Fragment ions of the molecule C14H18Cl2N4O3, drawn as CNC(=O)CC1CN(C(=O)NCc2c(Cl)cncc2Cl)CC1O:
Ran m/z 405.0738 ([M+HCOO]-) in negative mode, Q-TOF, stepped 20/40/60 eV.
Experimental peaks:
peak_list <- data.frame(m_z = c(137.0714, 139.0874, 145.9564, 157.0979, 200.9664, 203.1039, 212.1035, 359.0679),
  intensity = c(3.7, 3.8, 7.8, 27.3, 2.5, 4.3, 13.7, 100.0))
